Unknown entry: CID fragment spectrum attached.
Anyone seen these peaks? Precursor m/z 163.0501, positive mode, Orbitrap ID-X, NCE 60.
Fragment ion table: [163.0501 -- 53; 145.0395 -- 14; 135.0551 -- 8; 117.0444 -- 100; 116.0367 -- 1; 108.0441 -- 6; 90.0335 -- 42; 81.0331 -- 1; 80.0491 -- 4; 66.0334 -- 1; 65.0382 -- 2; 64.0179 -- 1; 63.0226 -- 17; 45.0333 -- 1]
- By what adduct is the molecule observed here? [M+H]+
- Anyone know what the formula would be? C8H6N2O2
- Write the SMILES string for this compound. O=C(O)c1c[nH]c2cccnc12
